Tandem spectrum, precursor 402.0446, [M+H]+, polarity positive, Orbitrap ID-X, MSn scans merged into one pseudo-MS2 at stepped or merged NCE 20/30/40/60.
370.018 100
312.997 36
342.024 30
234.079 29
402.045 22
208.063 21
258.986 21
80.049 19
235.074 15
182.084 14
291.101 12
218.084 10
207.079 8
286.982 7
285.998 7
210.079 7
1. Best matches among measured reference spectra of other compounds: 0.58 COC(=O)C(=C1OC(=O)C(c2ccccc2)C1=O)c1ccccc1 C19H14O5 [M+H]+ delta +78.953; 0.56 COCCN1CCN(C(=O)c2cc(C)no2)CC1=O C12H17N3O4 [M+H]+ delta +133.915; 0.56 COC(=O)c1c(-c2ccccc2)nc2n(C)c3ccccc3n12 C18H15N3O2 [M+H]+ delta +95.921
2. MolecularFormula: C18H16BrN3O3
3. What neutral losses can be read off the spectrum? CH4O (methanol) to 370.018
4. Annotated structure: COC(=O)CCC1N=C(c2ccccn2)c2cc(Br)ccc2NC1=O
